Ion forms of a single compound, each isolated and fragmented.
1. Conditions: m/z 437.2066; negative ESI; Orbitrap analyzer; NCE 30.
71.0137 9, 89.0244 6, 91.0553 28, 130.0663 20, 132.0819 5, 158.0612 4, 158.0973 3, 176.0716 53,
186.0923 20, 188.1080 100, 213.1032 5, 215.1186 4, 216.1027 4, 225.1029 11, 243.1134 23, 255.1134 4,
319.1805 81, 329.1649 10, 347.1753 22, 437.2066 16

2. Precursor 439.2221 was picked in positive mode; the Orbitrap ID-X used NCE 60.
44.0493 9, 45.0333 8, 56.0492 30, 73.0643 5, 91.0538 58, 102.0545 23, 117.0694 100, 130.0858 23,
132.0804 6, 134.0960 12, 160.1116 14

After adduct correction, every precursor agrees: 438.2139 from 437.2066 as [M-H]-, 438.2148 from 439.2221 as [M+H]+.
Q: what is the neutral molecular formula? C25H30N2O5
Which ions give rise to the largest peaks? from the [M-H]- precursor, 319.1805 C21H23N2O-, 243.1134 C14H15N2O2-, 188.1080 C12H14NO-, 176.0716 C10H10NO2-, 91.0553 C7H7-
Based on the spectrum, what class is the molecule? Amino acids, peptides, and analogues
Top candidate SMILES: C(C)(NC(CCc1ccccc1)C(=O)OCC)C(=O)N1Cc2ccccc2CC1C(=O)O
Which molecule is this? quinapril
